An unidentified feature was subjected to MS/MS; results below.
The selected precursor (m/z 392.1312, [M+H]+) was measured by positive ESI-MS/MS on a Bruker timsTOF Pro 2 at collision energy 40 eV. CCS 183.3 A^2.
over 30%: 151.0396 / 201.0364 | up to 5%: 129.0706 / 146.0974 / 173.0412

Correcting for [M+H]+, the parent compound comes out at 392.1312 - 1.0073 = 391.1239 Da.
Mass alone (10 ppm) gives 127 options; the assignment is C20H19F2NO5, error +2.0 ppm, RDBE 11.
Taking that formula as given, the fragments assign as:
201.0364 C9H7F2O3+, loss of C11H13NO2
173.0412 C8H7F2O2+, loss of C12H13NO3
129.0706 C7H10FO+, loss of C13H10FNO4
Putative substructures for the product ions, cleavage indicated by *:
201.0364 *C(=O)c1ccc(OC(F)F)c(OC)c1
173.0412 *c1ccc(OC(F)F)c(OC)c1
Identified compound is (5S)-1-[4-(difluoromethoxy)-3-methoxybenzoyl]-5-phenylpyrrolidine-2-carboxylic acid; C20H19F2NO5; COc1cc(C(=O)N2C(C(=O)O)CCC2c2ccccc2)ccc1OC(F)F
